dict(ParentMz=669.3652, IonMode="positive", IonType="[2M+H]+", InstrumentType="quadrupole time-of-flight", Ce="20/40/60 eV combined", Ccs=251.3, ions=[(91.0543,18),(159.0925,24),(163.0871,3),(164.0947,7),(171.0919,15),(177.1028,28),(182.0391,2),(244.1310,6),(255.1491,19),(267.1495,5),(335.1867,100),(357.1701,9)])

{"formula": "C20H22N4O", "precursor_ion": "C40H45N8O2+", "smiles": "CC(=O)Nc1cc(NCc2cnn(Cc3ccccc3)c2)ccc1C"}
